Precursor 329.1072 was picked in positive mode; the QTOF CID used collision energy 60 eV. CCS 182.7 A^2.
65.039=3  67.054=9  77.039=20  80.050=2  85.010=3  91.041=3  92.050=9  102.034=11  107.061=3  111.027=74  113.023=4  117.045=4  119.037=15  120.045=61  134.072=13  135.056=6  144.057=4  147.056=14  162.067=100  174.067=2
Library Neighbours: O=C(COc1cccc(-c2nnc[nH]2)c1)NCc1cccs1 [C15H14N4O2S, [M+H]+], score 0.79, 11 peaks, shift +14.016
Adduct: [M+H]+
Formula: C16H16N4O2S
Fragments: 162.067 C8H8N3O+, 144.057 C8H6N3+, 134.072 C7H8N3+, 120.045 C7H6NO+, 111.027 C6H7S+, 102.034 C7H4N+, 77.039 C6H5+, 67.054 C5H7+
Diagnostic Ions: 77.039 = phenyl
Smiles: CC(NC(=O)COc1ccccc1-c1nnc[nH]1)c1cccs1
